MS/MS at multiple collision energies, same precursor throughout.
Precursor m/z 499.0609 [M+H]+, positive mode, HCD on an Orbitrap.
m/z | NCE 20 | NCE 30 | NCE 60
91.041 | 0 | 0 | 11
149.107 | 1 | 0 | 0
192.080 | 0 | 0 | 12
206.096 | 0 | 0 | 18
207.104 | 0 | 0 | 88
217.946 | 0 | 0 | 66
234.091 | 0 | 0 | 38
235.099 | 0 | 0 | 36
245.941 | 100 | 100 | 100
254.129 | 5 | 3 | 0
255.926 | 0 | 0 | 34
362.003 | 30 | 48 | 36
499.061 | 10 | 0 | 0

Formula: C22H19IN4O2
Smiles: Cc1ccc(C2Nc3ccc(I)cc3C(=O)N2NC(=O)c2ccncc2)c(C)c1
